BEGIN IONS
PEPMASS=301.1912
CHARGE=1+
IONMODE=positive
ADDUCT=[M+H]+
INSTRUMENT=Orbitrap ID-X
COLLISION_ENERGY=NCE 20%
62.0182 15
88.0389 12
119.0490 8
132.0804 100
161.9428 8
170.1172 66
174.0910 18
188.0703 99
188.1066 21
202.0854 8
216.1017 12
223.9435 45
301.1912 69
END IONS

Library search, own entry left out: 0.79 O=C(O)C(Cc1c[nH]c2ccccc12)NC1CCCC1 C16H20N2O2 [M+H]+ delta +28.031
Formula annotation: C18H24N2O2
Fragment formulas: 188.0703 C11H10NO2+; 170.1172 C9H16NO2+; 132.0804 C9H10N+
Rings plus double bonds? 8
Substructures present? carboxylic acid, secondary amine, benzene ring, indole
Any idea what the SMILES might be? O=C(O)C(Cc1c[nH]c2ccccc12)NCC1CCCCC1
Give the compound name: N-(cyclohexylmethyl)tryptophan
